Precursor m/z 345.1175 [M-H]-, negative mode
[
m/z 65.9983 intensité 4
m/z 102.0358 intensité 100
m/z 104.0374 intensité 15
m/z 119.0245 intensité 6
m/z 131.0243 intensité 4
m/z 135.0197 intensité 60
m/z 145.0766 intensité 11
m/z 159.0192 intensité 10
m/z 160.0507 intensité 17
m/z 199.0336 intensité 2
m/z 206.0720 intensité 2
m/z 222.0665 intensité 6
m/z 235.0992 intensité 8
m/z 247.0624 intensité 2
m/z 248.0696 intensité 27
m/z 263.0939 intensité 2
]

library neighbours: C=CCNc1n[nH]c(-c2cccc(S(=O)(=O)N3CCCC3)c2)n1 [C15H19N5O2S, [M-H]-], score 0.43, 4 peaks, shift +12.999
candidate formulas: C17H16F2N4O2 (+1.9 ppm), C11H18F4N4O4 (-4.7 ppm), C17H25ClFO2P (-4.9 ppm), C16H24ClFN2OS (-9.9 ppm); 81 CHNOPSFCl formulas within 10 ppm
formula: C17H16F2N4O2
precursor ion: C17H15F2N4O2-
groups: nitrile, urea, benzene ring, pyridine
smiles: CN(Cc1cccc(C#N)c1)C(=O)Nc1cccnc1OCC(F)F
name: 3-[(3-cyanophenyl)methyl]-1-[2-(2,2-difluoroethoxy)pyridin-3-yl]-3-methylurea
instrument: Bruker timsTOF Pro 2
collision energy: 40 eV
ccs: 181.0
